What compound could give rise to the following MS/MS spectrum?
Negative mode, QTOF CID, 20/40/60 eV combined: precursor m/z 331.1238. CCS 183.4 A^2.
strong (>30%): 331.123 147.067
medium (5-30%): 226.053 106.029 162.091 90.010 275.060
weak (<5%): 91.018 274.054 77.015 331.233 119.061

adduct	[M-H]-
neutral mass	332.1307
precursor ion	C16H19N4O2S-
fragments	275.060 C12H11N4O2S-; 226.053 C8H10N4O2S-; 147.067 C7H7N4-; 90.010 C4N3-
neutral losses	C4H8 (butene) to 275.060
formula	C16H20N4O2S
rdbe	9
groups	aniline nitrogen; nitrile; sulfonamide; benzene ring; pyrazole
smiles	Cc1cccc(CS(=O)(=O)Nc2nn(C(C)(C)C)cc2C#N)c1
